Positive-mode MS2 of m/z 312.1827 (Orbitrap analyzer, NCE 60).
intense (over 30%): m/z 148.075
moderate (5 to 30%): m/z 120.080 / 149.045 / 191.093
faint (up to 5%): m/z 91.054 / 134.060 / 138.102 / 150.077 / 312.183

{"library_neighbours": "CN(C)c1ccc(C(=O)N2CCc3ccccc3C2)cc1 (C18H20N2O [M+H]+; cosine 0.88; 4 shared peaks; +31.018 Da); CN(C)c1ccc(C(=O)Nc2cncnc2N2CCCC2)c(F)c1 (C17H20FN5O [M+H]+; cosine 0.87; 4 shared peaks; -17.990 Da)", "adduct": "[M+H]+", "formula": "C17H21N5O", "name": "4-(DIMETHYLAMINO)-N-[2-(PYRROLIDIN-1-YL)PYRIMIDIN-5-YL]BENZAMIDE", "smiles": "CN(C)c1ccc(C(=O)Nc2cnc(N3CCCC3)nc2)cc1"}
